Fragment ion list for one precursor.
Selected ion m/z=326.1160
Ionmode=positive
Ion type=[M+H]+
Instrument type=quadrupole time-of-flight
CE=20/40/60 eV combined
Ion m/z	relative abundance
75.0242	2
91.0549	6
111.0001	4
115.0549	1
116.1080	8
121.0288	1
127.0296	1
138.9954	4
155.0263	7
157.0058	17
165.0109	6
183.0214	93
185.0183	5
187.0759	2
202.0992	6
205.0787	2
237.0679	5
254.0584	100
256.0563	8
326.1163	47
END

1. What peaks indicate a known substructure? 91.0549 = benzyl/tropylium
2. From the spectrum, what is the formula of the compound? C16H20ClNO4
3. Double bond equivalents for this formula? 7
4. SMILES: CC1(C)COCCN1C(=O)Cc1cc(Cl)c2c(c1)OCCO2
